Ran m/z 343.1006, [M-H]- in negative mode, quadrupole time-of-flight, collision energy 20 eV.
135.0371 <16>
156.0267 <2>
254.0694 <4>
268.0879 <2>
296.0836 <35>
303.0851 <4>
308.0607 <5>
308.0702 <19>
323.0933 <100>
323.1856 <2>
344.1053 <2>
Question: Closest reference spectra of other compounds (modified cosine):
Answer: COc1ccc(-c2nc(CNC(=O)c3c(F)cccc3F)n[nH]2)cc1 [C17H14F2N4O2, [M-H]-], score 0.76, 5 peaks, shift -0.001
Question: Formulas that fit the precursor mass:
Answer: C14H21ClN4O2S (+1.5 ppm), C17H14F2N4O2 (-1.8 ppm), C13H23Cl2FN2O3 (+2.6 ppm), C19H17FO5 (+5.4 ppm), C12H20F3N2O4P (-9.9 ppm); 88 CHNOPSFCl formulas within 10 ppm
Question: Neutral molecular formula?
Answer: C17H14F2N4O2
Question: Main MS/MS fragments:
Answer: 323.0933 C17H12FN4O2-, 308.0702 C16H9FN4O2-, 296.0836 C16H11FN3O2-
Question: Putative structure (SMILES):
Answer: Fc1cc(F)ccc1C(=O)NCc1n[nH]c(-c2ccc(OC)cc2)n1
